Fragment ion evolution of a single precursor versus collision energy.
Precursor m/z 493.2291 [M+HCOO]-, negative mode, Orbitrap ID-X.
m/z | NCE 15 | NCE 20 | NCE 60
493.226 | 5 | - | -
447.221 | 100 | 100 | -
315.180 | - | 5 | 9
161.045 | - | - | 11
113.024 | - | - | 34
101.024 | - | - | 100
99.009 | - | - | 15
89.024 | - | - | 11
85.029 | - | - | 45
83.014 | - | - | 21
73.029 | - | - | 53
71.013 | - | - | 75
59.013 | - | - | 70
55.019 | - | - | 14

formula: C21H36O10
smiles: CC1(C)C2CCC(COC3OC(COC4OCC(O)(CO)C4O)C(O)C(O)C3O)C1C2
